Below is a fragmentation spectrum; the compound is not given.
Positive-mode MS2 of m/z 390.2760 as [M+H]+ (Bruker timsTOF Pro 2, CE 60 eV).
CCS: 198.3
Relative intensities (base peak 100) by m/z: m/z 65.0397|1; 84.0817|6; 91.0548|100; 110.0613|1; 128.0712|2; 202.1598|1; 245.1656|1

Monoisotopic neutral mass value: 389.2678
Deduce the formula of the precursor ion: C22H36N3O3+
Annotate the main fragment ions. 91.0548 C7H7+; 84.0817 C5H10N+
Which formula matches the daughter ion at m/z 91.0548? C7H7+
The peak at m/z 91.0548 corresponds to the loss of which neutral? C15H29N3O3
Marker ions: 91.0548 = benzyl/tropylium; 84.0817 = tetrahydropyridinium (piperidine type)
Proposed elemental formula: C22H35N3O3
What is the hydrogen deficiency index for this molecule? 7
Identify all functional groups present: alcohol; tertiary amine; urea; benzene ring; piperidine
Canonical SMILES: CC1CN(Cc2ccccc2)CC(C)C1NC(=O)N1CCC(OCCO)CC1
